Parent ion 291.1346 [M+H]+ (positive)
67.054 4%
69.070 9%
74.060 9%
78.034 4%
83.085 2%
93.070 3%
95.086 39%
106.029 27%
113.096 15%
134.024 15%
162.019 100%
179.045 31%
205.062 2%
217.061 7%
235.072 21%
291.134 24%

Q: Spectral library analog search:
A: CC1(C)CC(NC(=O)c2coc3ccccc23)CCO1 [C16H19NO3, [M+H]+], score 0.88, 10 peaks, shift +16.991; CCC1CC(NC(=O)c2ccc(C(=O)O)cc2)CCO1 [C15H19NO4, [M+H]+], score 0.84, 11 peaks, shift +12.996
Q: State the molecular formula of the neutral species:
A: C15H18N2O4
Q: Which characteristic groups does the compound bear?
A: amide, benzene ring
Q: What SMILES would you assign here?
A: CC1(C)CC(NC(=O)c2cccc3oc(=O)[nH]c23)CCO1
Q: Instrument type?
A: Bruker timsTOF Pro 2
Q: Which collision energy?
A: stepped 20/40/60 eV
Q: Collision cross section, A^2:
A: 167.3
